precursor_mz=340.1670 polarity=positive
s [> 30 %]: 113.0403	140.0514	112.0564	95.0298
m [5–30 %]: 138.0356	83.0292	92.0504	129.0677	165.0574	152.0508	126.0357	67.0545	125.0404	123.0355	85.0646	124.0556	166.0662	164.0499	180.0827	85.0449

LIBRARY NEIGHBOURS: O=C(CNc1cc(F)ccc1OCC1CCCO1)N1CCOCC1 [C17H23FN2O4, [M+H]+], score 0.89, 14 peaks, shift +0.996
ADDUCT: [M+H]+
NEUTRAL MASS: 339.1594
FORMULA: C16H22FN3O4
RDBE: 7
GROUPS: amide; imide; aniline nitrogen; urea; benzene ring; aryl fluoride
SMILES: CCNC(=O)NC(=O)CNc1cc(F)ccc1OCC1CCCO1
INSTRUMENT: Bruker timsTOF Pro 2
COLLISION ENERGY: 60 eV
CCS: 180.4
